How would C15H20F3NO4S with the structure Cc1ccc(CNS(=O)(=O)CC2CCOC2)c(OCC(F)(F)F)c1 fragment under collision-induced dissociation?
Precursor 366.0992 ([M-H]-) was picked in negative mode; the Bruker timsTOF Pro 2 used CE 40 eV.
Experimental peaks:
92.050 58
130.065 68 C9H8N-
149.028 370 C5H9O3S-
149.041 64 C9H6FO-
157.053 48
158.061 421
160.056 999
164.038 86 C5H10NO3S-
176.051 625 C10H7FNO-
194.096 45
226.036 209
Ion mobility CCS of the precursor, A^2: 198.9
